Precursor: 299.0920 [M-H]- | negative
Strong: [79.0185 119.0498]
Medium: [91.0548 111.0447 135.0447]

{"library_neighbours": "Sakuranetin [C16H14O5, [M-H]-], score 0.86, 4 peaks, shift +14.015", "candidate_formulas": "C15H18F2O2S (-0.9 ppm), C17H16O5 (-1.7 ppm), C11H17N4O4P (+1.8 ppm); 24 CHNOPSFCl formulas within 5 ppm", "formula": "C17H16O5", "fragments": "135.0447 C8H7O2-; 119.0498 C8H7O-; 111.0447 C6H7O2-; 91.0548 C7H7-", "np_class": "Shikimates and Phenylpropanoids; Flavonoids; Flavanones", "name": "Farrerol", "smiles": "c1(C)c(O)c(C)c(O)c2c1OC(c1ccc(O)cc1)CC2=O", "reported_from": "Rhododendron dauricum, Rhododendron farrerae, Bauhinia glauca, Rhododendron spinuliferum and 1 more", "instrument": "Orbitrap ID-X", "collision_energy": "NCE 60%"}
